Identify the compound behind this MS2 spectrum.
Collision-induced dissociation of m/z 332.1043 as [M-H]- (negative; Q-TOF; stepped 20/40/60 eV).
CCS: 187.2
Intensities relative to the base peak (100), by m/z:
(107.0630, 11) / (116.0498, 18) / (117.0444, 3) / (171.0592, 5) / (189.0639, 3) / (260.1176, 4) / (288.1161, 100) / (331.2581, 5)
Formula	C19H15N3O3
Smiles	c1(COC(=O)c2cc3ccccc3[nH]2)cc(=O)n2cccc(C)c2n1
